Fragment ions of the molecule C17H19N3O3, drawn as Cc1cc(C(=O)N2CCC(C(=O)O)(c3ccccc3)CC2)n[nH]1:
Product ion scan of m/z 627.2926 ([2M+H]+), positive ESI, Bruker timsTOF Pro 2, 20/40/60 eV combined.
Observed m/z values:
strong (>30%): 314.151
medium (5-30%): 138.067
weak (<5%): 109.041 143.084 160.111 268.144
Ion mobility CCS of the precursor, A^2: 238.0
